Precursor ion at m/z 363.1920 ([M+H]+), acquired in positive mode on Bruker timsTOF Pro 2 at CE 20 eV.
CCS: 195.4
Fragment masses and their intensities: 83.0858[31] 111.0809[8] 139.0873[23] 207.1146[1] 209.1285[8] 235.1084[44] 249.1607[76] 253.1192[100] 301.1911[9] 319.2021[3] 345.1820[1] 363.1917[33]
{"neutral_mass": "362.1842", "precursor_ion": "C19H27N2O5+", "fragments": "301.1911 C18H25N2O2+; 253.1192 C12H17N2O4+; 249.1607 C14H21N2O2+; 235.1084 C12H15N2O3+; 209.1285 C11H17N2O2+; 139.0873 C7H11N2O+; 111.0809 C7H11O+; 83.0858 C6H11+", "formula": "C19H26N2O5", "rdbe": "8", "groups": "carboxylic acid, amide, methoxy, benzene ring", "smiles": "COc1ccc(NC(=O)C(C)(C)C(=O)O)cc1NC(=O)C1CCCCC1"}
